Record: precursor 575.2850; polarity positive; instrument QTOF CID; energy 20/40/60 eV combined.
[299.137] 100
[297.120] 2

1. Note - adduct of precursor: [2M+Na]+
2. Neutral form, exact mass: 276.1474
3. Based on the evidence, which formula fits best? C15H20N2O3
